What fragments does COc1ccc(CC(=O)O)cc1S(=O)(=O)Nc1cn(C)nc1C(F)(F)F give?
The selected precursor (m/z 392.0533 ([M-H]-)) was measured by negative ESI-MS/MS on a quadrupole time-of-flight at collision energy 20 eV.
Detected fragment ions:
168.999; I=2 | 316.037; I=8 C12H9F3N3O2S- | 316.047; I=2 | 317.046; I=9 | 333.039; I=77 | 348.063; I=100 C13H13F3N3O3S-
Collision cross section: 186.3
